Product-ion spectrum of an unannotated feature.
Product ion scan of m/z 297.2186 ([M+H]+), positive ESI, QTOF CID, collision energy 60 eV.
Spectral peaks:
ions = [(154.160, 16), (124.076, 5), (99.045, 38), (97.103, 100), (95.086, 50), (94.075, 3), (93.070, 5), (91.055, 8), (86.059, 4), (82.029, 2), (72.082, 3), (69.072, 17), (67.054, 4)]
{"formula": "C16H28N2O3", "smiles": "O=C(NCC1COCCO1)N(CC1CCCCC1)C1CC1"}
